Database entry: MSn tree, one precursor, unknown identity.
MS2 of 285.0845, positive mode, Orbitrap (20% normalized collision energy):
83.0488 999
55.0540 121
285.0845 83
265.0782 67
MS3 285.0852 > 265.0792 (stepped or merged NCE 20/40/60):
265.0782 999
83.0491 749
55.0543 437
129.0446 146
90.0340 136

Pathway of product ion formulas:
C13H12F3N2O2+ -(FH)-> C13H11F2N2O2+
Which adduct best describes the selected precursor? [M+H]+. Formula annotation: C13H11F3N2O2. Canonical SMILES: CC1CC1c1nc(-c2ccccc2OC(F)(F)F)no1.
